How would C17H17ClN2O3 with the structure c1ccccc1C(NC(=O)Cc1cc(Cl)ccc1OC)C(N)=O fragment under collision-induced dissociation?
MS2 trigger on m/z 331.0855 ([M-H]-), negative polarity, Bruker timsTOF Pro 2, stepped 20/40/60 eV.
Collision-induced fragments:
273.0572 999
288.0811 796
140.0033 551
166.9907 383
256.0536 295
155.0264 178
331.0872 71
175.0506 61
126.9950 60
178.0064 31
CCS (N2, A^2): 176.6
